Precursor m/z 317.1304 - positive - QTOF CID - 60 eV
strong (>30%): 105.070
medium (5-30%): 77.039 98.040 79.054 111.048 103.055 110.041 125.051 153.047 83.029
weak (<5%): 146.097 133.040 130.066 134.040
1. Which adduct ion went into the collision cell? [M+H]+
2. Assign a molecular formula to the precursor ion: C17H18FN2O3+
3. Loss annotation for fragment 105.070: C9H9FN2O3
4. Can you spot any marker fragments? 77.039 = phenyl
5. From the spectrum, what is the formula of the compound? C17H17FN2O3
6. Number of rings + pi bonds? 10
7. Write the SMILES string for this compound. COC(=O)Nc1cc(NC(=O)Cc2ccccc2C)ccc1F
